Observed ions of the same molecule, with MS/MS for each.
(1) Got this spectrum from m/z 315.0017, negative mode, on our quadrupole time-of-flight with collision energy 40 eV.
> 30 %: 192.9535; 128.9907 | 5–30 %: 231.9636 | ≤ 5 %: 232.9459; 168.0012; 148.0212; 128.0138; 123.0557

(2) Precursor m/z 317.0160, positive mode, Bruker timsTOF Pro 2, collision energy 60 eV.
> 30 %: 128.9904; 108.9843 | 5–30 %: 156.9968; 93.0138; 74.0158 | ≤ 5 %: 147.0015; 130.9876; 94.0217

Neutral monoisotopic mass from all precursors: 316.0090 from 315.0017 as [M-H]-; 316.0087 from 317.0160 as [M+H]+.
- Best-fit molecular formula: C12H10ClFN2O3S
- Exercise: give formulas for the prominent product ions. from the [M+H]+ precursor, 128.9904 C6H3ClF+, 108.9843 C6H2Cl+, 94.0217 C6H3F+, 93.0138 C6H2F+
- Connectivity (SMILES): O=S(=O)(Cc1nc(C2CC2)no1)c1ccc(F)c(Cl)c1
